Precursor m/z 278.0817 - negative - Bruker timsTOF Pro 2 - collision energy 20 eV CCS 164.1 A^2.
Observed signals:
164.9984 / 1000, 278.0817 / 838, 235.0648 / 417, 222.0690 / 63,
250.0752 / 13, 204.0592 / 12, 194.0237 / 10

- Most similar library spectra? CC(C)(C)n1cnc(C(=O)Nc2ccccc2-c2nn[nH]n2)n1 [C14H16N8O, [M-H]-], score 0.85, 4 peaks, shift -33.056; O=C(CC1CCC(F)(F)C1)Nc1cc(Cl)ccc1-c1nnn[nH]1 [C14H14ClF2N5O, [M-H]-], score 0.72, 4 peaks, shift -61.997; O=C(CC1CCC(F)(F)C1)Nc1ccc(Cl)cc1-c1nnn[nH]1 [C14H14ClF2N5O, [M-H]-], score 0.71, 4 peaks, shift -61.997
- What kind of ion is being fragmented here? [M-H]-
- Formulas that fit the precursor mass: C5H13F4N7S (+0.2 ppm), C12H14ClN5O (+1.0 ppm), C12H22ClNS2 (+2.7 ppm), C15H12F3NO (+6.7 ppm), C9H14FN3O6 (+8.3 ppm); 30 CHNOPSFCl formulas within 10 ppm
- Which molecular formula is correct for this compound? C12H14ClN5O
- Output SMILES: CCC(C)C(=O)Nc1cc(Cl)ccc1-c1nnn[nH]1
- Annotated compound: N-[5-chloro-2-(1H-1,2,3,4-tetrazol-5-yl)phenyl]-2-methylbutanamide
